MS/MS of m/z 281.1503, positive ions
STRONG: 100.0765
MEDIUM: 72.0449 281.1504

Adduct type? [M+H]+
Neutral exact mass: 280.1423
Top-ranked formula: C14H20N2O4
What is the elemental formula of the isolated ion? C14H21N2O4+
Write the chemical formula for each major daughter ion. 100.0765 C5H10NO+, 72.0449 C3H6NO+
Neutral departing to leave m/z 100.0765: C9H11NO3
Report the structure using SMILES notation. CN(C)C(=O)CCOC(=O)c1noc2c1CCCCC2
MS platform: Bruker timsTOF Pro 2
Which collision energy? 20 eV
Collision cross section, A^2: 164.8
